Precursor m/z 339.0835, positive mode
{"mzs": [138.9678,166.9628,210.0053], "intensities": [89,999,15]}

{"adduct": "[M+H]+", "candidate_formulas": "C15H18N2O3S2 (+1.0 ppm), C10H19ClF3N2O3P (-3.5 ppm), C8H21ClFN4O3PS (+5.2 ppm), C11H18ClF3O6 (+5.4 ppm), C13H7FN10O (-7.7 ppm); 108 CHNOPSFCl formulas within 10 ppm", "formula": "C15H18N2O3S2", "fragments": "166.9628 C7H3OS2+, 138.9678 C6H3S2+", "smiles": "O=C(O)CCCN1CCN(C(=O)c2cc3sccc3s2)CC1", "instrument": "Bruker timsTOF Pro 2", "collision_energy": "40 eV", "ccs": "182.2"}
